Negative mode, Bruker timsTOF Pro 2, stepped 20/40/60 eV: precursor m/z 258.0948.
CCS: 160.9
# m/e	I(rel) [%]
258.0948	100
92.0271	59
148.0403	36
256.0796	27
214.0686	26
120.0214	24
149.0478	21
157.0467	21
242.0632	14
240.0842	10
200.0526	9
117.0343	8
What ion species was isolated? [M-H]-
What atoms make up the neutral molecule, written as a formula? C12H15F2NO3
Any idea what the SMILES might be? CC(O)CNC(=O)c1ccc(OCC(F)F)cc1
